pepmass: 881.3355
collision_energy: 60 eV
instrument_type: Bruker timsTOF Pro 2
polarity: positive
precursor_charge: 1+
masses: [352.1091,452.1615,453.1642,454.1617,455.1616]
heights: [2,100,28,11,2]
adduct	[2M+Na]+
formula	C22H27N3O4S
fragments	452.1615 C22H27N3NaO4S+
smiles	CC(C)COC(=O)N1CCCN(C(=O)c2ccccc2NC(=O)c2cccs2)CC1
